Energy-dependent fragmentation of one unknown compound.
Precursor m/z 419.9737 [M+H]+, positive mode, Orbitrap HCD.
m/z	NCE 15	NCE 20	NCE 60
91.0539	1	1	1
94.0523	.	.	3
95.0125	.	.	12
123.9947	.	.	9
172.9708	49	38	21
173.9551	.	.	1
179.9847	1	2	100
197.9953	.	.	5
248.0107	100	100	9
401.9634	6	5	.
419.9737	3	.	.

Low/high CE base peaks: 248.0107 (C12H7ClNO3+) / 179.9847 (C8H3ClNO2+).
{"fragments": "248.0107 C12H7ClNO3+; 179.9847 C8H3ClNO2+; 172.9708 C5H6BrN2+; 95.0125 C5H3O2+", "formula": "C17H11BrClN3O3", "name": "N-(2-{[(5-bromo-2-pyridinyl)amino]carbonyl}-4-chlorophenyl)-2-furamide", "smiles": "O=C(Nc1ccc(Cl)cc1C(=O)Nc1ccc(Br)cn1)c1ccco1"}
